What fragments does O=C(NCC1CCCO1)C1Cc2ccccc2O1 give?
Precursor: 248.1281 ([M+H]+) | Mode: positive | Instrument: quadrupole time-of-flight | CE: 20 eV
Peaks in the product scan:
ABUNDANT: 119.0500 [C8H7O+] 248.1287 [C14H18NO3+]
LESS ABUNDANT: 85.0659 [C5H9O+] 91.0558 [C7H7+] 102.0923 [C5H12NO+] 112.0766 [C6H10NO+] 164.0716 [C9H10NO2+] 176.0714 [C10H10NO2+]
LOW ABUNDANCE: 84.0818 [C5H10N+] 218.1175 [C13H16NO2+] 230.1182 [C14H16NO2+]
Ion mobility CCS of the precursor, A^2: 156.6
